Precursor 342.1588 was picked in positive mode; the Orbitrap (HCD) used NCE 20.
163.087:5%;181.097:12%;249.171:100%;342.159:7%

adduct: [M+H]+
neutral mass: 341.1522
formula: C14H23N5O3S
smiles: CNS(=O)(=O)N1CCN(C(=O)c2ccn(C3CCCC3)n2)CC1
